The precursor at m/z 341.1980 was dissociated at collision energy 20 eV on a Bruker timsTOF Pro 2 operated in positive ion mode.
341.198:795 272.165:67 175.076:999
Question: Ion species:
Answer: [M+H]+
Question: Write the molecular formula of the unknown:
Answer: C19H24N4O2
Question: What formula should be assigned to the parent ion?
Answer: C19H25N4O2+
Question: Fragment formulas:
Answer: 272.165 C17H22NO2+, 175.076 C11H11O2+
Question: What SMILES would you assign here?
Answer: CC1(C)COc2c(C(=O)N3CCCC(Cn4cncn4)C3)cccc21
